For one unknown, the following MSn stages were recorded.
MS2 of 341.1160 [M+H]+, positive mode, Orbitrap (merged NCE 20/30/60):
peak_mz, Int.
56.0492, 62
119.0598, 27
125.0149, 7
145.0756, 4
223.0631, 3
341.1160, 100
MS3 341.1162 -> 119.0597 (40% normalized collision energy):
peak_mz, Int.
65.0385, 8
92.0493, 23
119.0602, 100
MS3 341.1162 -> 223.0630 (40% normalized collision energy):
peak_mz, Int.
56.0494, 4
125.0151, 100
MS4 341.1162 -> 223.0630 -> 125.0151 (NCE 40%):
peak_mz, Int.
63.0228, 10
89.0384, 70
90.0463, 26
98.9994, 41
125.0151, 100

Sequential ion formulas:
C18H18ClN4O+ -(C11H11ClN2O)-> C7H7N2+
C18H18ClN4O+ -(C7H6N2)-> C11H12ClN2O+ -(C4H6N2O)-> C7H6Cl+
FORMULA: C18H17ClN4O
SMILES: O=C(NCc1ccc(Cl)cc1)N1CC(n2cnc3ccccc32)C1
